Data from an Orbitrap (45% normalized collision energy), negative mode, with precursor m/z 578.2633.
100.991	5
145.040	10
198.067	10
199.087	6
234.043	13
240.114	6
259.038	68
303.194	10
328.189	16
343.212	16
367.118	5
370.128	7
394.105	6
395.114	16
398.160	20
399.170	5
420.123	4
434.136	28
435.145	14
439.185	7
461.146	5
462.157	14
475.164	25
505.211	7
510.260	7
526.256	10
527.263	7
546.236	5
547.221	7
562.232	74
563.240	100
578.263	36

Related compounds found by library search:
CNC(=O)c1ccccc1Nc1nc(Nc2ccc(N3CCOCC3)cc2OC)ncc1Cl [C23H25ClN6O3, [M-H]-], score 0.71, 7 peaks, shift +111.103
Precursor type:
[M-H]-
Chemical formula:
C30H38ClN7O3
Which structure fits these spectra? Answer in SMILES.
N(c1ccccc1C(=O)NC)c1nc(Nc2ccc3c(c2OC)CCCC(N2CCN(CCO)CC2)C3)ncc1Cl
